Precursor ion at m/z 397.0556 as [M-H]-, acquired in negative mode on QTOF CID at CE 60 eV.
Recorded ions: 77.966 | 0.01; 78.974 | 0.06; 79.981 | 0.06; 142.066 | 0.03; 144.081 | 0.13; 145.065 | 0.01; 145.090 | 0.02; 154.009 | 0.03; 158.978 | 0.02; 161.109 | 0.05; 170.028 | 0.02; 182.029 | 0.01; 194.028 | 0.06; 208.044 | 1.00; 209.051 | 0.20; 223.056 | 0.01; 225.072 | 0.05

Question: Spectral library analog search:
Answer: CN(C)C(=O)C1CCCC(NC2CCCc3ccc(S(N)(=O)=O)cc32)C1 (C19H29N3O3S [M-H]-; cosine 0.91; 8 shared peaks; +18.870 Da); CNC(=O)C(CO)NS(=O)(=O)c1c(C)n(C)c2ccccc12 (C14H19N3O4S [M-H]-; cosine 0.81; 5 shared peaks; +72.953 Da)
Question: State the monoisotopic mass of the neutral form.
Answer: 398.0623
Question: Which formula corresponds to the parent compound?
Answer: C18H20Cl2N2O2S
Question: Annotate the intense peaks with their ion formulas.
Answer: 208.044 C10H10NO2S-, 194.028 C9H8NO2S-, 144.081 C10H10N-, 79.981 H2NO2S-, 78.974 HNO2S-
Question: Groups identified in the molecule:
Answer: secondary amine; sulfonamide; benzene ring; aryl chloride
Question: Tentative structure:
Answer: NS(=O)(=O)c1ccc2c(c1)C(NCCc1cc(Cl)cc(Cl)c1)CCC2
